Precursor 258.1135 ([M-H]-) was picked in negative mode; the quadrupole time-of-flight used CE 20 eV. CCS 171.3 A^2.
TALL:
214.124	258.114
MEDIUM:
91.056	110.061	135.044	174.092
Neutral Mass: 259.1208
Precursor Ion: C15H16NO3-
Fragments: 214.124 C14H16NO-; 174.092 C11H12NO-; 135.044 C8H7O2-; 110.061 C6H8NO-; 91.056 C7H7-
Neutral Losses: CO2 (carbon dioxide) to 214.124
Formula: C15H17NO3
Rdbe: 8
Groups: carboxylic acid; amide; benzene ring
Smiles: O=C(O)c1ccc(CCNC(=O)C2CC=CC2)cc1
